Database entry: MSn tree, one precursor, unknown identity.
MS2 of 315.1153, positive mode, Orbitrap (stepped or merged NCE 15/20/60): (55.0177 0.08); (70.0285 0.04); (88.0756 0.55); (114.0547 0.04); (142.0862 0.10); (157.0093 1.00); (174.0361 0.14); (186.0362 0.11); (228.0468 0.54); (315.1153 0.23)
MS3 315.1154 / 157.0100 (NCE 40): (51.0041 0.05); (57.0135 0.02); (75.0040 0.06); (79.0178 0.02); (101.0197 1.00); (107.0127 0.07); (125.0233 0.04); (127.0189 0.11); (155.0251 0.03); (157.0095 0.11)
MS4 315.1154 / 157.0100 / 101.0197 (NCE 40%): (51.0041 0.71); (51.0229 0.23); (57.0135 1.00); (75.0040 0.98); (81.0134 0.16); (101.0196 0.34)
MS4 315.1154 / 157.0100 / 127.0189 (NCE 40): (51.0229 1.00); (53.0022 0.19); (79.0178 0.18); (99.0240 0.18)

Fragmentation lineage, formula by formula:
C14H17F2N2O4+, minus C7H14N2O2 gives C7H3F2O2+, minus C2O2 gives C5H3F2+
Q: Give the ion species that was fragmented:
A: [M+H]+
Q: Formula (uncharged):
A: C14H16F2N2O4
Q: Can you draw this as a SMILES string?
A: O=C(NCCC(=O)N1CCOCC1)c1c(F)ccc(O)c1F
